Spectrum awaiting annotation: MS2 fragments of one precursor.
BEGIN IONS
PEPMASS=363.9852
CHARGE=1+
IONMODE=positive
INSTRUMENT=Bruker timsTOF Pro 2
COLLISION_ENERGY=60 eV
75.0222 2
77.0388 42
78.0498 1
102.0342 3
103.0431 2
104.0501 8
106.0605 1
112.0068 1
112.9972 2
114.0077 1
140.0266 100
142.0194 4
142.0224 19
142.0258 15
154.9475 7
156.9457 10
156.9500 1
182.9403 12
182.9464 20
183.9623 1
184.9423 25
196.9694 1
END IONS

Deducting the [M+H]+ adduct from the precursor gives 363.9852 - 1.0073 = 362.9779 Da.
Allowing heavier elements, C15H11BrClN3O fits at +1.4 ppm (RDBE 11).
My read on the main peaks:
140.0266 C7H7ClN+, loss of C8H5BrN2O
104.0501 C7H6N+, loss of C8H6BrClN2O
102.0342 C7H4N+, loss of C8H8BrClN2O
77.0388 C6H5+, loss of C9H7BrClN3O; phenyl
Fragmentation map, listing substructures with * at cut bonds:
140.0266 *CNc1ccccc1Cl
104.0501 *CNc1ccccc1*
102.0342 *CNc1ccccc1*
The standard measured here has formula C15H11BrClN3O and structure Clc1ccccc1NCc1nnc(-c2ccccc2Br)o1.
